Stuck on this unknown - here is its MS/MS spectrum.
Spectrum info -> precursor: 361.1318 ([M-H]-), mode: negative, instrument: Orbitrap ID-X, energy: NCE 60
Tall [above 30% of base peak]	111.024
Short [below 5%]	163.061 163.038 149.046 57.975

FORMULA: C17H19FN4O4
SMILES: Cn1ncc(NC(=O)COc2ccc(F)cc2)c(N2CCOCC2)c1=O
